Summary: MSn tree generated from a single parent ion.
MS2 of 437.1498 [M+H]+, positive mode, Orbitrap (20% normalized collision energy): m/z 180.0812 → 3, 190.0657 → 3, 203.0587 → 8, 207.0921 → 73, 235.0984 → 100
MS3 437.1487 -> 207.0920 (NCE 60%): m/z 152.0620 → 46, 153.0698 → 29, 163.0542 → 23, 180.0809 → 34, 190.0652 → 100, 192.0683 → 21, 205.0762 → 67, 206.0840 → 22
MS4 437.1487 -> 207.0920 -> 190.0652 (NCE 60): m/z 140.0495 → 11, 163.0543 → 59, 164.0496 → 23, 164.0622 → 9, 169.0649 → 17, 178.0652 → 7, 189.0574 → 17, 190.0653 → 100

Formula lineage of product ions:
C22H22ClN6O2+ -(C8H11ClN4O2)-> C14H11N2+ -(H3N)-> C14H8N+
Q: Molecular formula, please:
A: C22H21ClN6O2
Q: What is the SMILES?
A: CCCCc1nc(Cl)c(C(=O)O)n1Cc1ccc(-c2ccccc2-c2nn[nH]n2)cc1
Q: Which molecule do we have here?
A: Losartan carboxylic acid
